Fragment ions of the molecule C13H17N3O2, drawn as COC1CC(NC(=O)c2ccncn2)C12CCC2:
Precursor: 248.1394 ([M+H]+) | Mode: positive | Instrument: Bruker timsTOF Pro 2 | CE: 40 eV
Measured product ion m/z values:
# BIG PEAKS, >30%
95.061
# MID-SIZE PEAKS, 5-30%
77.040 / 91.055 / 93.071 / 122.071
